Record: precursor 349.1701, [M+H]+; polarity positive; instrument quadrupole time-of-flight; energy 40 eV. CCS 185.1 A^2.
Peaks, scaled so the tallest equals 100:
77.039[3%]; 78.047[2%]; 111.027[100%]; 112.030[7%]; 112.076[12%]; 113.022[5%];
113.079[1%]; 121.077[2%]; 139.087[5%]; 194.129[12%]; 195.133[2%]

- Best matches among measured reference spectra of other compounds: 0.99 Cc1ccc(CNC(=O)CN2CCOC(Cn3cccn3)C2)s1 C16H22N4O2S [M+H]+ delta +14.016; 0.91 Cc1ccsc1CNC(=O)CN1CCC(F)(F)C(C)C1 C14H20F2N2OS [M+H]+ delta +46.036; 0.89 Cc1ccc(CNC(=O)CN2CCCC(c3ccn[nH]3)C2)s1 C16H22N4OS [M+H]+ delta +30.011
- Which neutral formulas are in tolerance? C13H27ClF2N2O4 (+0.2 ppm), C17H24N4O2S (+2.4 ppm), C20H26FO2P (-7.5 ppm); 55 CHNOPSFCl formulas within 10 ppm
- Which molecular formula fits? C17H24N4O2S
- Predicted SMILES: Cc1cnn(CC2CN(CC(=O)NCc3ccc(C)s3)CCO2)c1
